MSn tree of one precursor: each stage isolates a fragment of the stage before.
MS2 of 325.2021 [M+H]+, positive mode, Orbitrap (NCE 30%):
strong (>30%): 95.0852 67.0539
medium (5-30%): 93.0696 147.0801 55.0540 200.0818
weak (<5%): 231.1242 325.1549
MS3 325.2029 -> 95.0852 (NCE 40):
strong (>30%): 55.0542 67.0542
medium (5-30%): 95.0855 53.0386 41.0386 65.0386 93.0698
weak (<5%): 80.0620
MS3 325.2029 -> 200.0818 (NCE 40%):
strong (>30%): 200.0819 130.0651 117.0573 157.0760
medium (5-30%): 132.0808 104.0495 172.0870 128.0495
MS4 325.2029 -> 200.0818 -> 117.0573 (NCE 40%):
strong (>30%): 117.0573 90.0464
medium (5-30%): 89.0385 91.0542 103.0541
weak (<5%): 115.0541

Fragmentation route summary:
C19H25N4O+ -(C12H14N4O)-> C7H11+
C19H25N4O+ -(C8H15N)-> C11H10N3O+ -(C3H3N2O)-> C8H7N+
{"formula": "C19H24N4O", "smiles": "Cc1cn(-c2ccccc2)nc1NC(=O)N(C)C(C1CC1)C1CC1"}
